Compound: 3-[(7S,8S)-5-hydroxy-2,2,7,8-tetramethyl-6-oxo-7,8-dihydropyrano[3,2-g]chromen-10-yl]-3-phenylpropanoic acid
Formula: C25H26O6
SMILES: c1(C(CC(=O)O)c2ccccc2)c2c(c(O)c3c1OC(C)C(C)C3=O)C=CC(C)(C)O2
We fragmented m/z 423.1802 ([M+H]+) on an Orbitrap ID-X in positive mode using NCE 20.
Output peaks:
Peak | ProductMz | rel. int. | ion
1 | 275.128 | 100 | C16H19O4+
2 | 405.170 | 46 | C25H25O5+
3 | 107.049 | 26 | 
4 | 423.181 | 20 | C25H27O6+
5 | 363.159 | 16 | C23H23O4+
6 | 149.060 | 13 | C9H9O2+
7 | 301.107 | 5 | C17H17O5+
